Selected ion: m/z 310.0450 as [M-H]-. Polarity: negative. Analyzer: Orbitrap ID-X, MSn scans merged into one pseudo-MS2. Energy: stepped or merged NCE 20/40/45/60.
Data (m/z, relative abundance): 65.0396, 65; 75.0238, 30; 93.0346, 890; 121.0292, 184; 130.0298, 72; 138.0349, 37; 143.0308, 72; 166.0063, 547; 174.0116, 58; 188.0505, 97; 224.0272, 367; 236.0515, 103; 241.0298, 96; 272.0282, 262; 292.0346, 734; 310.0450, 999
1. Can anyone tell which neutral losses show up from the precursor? H2O (water) to 292.0346
2. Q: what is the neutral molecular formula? C15H12ClF2NO2
3. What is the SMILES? Cc1ccc(Cl)cc1NC(=O)c1ccc(OC(F)F)cc1
